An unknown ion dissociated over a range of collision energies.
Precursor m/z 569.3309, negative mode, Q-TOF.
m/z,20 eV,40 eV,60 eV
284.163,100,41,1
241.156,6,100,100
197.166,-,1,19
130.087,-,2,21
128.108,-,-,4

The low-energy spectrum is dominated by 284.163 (C13H22N3O4-), the high-energy spectrum by 241.156 (C12H21N2O3-).
Adduct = [2M-H]-
Formula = C13H23N3O4
Smiles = CC(C)CC(NC(=O)C1CCCN(C(N)=O)C1)C(=O)O
Name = 2-[(1-carbamoylpiperidin-3-yl)formamido]-4-methylpentanoic acid
